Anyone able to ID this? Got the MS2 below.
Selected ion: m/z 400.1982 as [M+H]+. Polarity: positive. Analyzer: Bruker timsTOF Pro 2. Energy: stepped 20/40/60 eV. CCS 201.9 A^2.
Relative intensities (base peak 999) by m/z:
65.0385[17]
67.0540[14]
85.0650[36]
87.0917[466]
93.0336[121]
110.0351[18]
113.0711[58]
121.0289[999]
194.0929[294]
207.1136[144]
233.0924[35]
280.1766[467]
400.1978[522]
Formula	C20H25N5O4
Smiles	O=C(Nc1cnn(CC2CCCO2)c1)N1CCN(C(=O)c2ccc(O)cc2)CC1
